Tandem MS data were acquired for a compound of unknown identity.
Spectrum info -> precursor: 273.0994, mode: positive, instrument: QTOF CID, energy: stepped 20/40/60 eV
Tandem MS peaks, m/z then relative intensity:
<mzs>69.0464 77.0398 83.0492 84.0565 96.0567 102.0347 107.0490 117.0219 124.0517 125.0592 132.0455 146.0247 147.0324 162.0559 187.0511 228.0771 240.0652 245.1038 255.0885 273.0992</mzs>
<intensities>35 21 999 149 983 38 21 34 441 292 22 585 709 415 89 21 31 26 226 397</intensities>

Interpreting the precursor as [M+H]+ gives M = 273.0994 - 1.0073, i.e. 272.0921 Da.
Only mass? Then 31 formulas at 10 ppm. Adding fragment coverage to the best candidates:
C8H15F3N4OS +0.9 ppm, 88%
C6H18ClN6O2P +1.4 ppm, 99%
C13H12N4O3 +4.3 ppm, 99%
C8H13ClN8O +7.5 ppm, 99%
Candidate C13H12N4O3 preferred (+4.3 ppm, RDBE 10); candidates such as C8H13ClN8O achieve the same coverage only with more heteroatom kinds.
The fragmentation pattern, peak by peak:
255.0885 C13H11N4O2+, loss of water (H2O)
162.0559 C9H8NO2+, loss of C4H5N3O
146.0247 C8H4NO2+, loss of C5H9N3O
125.0592 C7H9O2+, loss of C6H4N4O
124.0517 C5H6N3O+, loss of C8H7NO2
96.0567 C4H6N3+, loss of C9H7NO3
84.0565 C3H6N3+, loss of C10H7NO3
Fragment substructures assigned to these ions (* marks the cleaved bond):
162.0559 *COc1ccc(C#N)cc1OC
146.0247 *Oc1ccc(C#N)cc1OC
125.0592 *Oc1ccc(*)cc1OC
124.0517 *CC(=O)Nc1cc[nH]n1
Best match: O(CC(=O)Nc1cc[nH]n1)c1ccc(C#N)cc1OC [C13H12N4O3]
